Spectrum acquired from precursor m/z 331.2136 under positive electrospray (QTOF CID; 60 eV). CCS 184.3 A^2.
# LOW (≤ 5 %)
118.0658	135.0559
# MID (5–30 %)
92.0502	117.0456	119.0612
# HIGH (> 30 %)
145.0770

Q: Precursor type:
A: [M+H]+
Q: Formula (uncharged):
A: C18H26N4O2
Q: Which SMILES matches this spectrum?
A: Cc1cccc2nc(CNC(=O)N3CCOCC3CC(C)C)cn12
